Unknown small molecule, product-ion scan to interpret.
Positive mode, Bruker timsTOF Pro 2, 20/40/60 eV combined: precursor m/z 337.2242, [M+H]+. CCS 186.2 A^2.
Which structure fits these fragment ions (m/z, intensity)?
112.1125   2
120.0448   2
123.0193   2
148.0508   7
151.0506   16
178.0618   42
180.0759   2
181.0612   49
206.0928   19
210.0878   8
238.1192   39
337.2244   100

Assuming [M+H]+, subtracting the adduct gives 337.2242 - 1.0073 = 336.2169 Da for the neutral.
Against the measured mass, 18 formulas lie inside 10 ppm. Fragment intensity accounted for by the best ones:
C17H28N4O3 +2.3 ppm, 99%
C15H30F2N4S +3.0 ppm, 52%
C12H29ClN8O +4.9 ppm, 24%
C22H28N2O -9.6 ppm, 3%
The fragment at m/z 151.0506 argues against C15H30F2N4S, since only C17H28N4O3 gives a fit, namely C7H7N2O2+.
Scoring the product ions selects C17H28N4O3 (mass error +2.3 ppm, RDBE 6).
Here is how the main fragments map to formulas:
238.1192 C11H16N3O3+, loss of C6H13N
206.0928 C10H12N3O2+, loss of C7H17NO
181.0612 C8H9N2O3+, loss of C9H20N2
178.0618 C8H8N3O2+, loss of C9H21NO
151.0506 C7H7N2O2+, loss of C10H22N2O
Fragment-to-structure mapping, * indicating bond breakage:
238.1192 *CCCNC(=O)c1ccc(=O)n(CCOC)n1
206.0928 *CCCNC(=O)c1ccc(=O)n(CC*)n1
181.0612 *C(=O)c1ccc(=O)n(CCOC)n1
151.0506 *c1ccc(=O)n(CCOC)n1
Answer: C17H28N4O3, COCCn1nc(C(=O)NCCCN2CCC(C)CC2)ccc1=O
